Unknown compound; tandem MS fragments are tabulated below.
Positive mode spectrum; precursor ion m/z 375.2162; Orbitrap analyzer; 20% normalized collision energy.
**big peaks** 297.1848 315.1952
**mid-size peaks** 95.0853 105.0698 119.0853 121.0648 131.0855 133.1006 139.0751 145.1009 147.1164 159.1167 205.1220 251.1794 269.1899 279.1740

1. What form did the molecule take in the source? [M+H-H2O]+
2. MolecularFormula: C22H32O6
3. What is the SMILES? CC(=O)OCC12CCC(C)C(C)(CCC3=CC(=O)OC3)C1CC(O)C=C2CO
4. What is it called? Blinin
5. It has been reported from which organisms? Eschenbachia blinii
